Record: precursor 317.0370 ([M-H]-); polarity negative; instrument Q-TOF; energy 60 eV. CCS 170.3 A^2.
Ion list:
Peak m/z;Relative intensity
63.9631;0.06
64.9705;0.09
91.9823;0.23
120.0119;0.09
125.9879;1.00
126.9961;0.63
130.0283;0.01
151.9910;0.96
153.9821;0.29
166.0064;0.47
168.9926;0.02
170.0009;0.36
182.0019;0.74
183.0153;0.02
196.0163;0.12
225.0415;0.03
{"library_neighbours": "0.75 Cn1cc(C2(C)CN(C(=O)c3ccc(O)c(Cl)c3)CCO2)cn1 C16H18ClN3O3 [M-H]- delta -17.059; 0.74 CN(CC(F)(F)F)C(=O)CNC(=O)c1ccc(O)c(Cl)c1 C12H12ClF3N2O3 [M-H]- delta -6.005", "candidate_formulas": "C12H15ClN2O4S (+0.5 ppm), C18H7FN2O3 (+0.6 ppm), C12H12ClF5O2 (-1.0 ppm), C13H16ClFN2S2 (+4.8 ppm), C9H12FN6O2PS (-6.7 ppm); 87 CHNOPSFCl formulas within 10 ppm", "formula": "C12H15ClN2O4S", "fragments": "182.0019 C8H5ClNO2-; 170.0009 C7H5ClNO2-; 166.0064 C8H5ClNO-; 151.9910 C7H3ClNO-; 126.9961 C6H4ClO-", "smiles": "C1CCS(=O)(=O)N1CCNC(=O)c1ccc(O)c(Cl)c1"}
